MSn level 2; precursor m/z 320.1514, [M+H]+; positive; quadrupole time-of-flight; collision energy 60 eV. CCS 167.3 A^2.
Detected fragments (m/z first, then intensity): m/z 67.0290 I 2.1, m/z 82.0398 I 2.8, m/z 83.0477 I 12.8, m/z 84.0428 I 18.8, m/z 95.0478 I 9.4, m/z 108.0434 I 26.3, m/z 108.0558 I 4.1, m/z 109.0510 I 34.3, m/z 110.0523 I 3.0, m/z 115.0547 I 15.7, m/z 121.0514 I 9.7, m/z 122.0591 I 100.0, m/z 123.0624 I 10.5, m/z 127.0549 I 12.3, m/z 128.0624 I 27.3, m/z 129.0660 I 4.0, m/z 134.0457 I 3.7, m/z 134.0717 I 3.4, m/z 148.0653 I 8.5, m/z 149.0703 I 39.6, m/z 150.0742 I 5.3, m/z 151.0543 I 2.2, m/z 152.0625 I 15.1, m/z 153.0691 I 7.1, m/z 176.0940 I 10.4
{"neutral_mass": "319.1433", "precursor_ion": "C18H18N5O+", "fragments": "176.0940 C8H10N5+, 152.0625 C12H8+, 128.0624 C10H8+, 127.0549 C10H7+, 115.0547 C9H7+", "formula": "C18H17N5O", "rdbe": "13", "groups": "benzene ring; pyrimidine", "smiles": "c12ncnn1c(NCCOc1cccc3ccccc13)cc(C)n2"}
